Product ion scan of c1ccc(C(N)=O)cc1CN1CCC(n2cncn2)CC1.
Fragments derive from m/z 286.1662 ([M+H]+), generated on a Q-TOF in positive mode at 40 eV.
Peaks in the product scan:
peak_mz = np.array([79.054, 106.065, 134.060, 217.134])
intensity = np.array([3, 10, 100, 9])
Collision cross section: 158.8
